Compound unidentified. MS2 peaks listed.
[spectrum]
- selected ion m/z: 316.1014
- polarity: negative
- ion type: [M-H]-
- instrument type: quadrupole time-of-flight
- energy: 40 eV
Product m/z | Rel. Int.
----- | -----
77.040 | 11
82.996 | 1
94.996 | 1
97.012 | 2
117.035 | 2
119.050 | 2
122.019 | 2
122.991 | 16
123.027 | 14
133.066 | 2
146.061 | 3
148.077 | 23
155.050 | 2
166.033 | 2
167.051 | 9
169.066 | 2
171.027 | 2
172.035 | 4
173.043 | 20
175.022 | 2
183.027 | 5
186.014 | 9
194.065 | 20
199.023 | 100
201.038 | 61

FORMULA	C17H19NO3S
SMILES	c1sccc1CC(C)N(CC)C(=O)c1cccc(C(=O)O)c1
